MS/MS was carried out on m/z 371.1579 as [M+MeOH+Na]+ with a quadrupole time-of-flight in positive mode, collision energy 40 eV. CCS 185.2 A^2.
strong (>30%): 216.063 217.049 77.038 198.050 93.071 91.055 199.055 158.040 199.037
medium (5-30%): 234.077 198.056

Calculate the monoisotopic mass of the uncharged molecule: 316.1423. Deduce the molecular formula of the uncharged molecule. C17H20N2O4. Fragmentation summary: 216.063 C10H11NNaO3+; 199.037 C10H8NaO3+; 93.071 C7H9+; 91.055 C7H7+; 77.038 C6H5+. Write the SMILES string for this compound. O=C(NCC(=O)N1CCC(C(=O)O)(c2ccccc2)C1)C1CC1.
